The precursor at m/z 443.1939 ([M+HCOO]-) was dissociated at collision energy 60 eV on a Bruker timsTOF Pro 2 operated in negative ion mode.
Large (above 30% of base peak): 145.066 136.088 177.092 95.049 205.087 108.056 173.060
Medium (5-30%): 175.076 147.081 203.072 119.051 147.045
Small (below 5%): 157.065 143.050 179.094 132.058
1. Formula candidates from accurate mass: C21H26N4O4 (+0.7 ppm), C18H30ClF3N2O2 (+2.3 ppm), C21H26F4N2O (-6.1 ppm); 86 CHNOPSFCl formulas within 10 ppm
2. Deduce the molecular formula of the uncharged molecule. C21H26N4O4
3. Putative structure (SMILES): Cc1nnc2n1CC(C(=O)NCC1(c3ccc4c(c3)OCO4)CCOCC1)CC2
